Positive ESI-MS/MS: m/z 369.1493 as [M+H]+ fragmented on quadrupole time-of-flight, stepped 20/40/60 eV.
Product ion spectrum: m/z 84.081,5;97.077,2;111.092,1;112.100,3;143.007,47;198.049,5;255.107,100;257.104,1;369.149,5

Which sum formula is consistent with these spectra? C17H22ClFN4O2
Predicted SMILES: COCc1noc(C(C)N2CCN(Cc3ccc(F)cc3Cl)CC2)n1
